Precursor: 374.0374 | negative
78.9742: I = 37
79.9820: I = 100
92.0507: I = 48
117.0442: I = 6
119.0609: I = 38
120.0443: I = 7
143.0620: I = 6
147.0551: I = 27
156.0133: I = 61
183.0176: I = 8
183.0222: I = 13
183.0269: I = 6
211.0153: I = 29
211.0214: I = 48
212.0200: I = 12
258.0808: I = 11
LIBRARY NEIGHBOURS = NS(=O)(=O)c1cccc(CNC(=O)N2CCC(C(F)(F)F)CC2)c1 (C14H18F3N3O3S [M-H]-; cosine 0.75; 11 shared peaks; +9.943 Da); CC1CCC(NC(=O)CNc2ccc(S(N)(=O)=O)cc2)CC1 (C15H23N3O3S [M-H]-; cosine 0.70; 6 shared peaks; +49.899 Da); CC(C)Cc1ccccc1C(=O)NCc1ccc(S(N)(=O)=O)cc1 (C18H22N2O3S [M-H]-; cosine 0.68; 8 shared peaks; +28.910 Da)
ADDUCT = [M-H]-
FORMULA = C17H14ClN3O3S
FRAGMENTS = 156.0133 C6H6NO2S-, 143.0620 C9H7N2-, 79.9820 H2NO2S-, 78.9742 HNO2S-
RDBE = 12
SMILES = NS(=O)(=O)c1cccc(CNC(=O)c2cc(Cl)c3ccccc3n2)c1
INSTRUMENT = Bruker timsTOF Pro 2
COLLISION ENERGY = 60 eV
CCS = 194.7
